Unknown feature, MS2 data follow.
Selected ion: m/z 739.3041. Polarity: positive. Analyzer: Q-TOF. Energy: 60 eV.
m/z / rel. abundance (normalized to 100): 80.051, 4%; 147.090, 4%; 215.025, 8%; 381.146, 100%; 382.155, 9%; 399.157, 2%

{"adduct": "[2M+Na]+", "formula": "C17H22N6OS", "smiles": "C=CCn1cc(C(=O)N(Cc2nccs2)C2CC23CCNCC3)nn1"}
